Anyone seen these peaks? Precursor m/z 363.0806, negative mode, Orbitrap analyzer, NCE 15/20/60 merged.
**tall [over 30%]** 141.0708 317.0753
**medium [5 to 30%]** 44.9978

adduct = [M+HCOO]-
formula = C19H14N2OS
fragments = 317.0753 C19H13N2OS-, 141.0708 C11H9-
smiles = O=C(Cc1cccc2ccccc12)Nc1ccc2scnc2c1
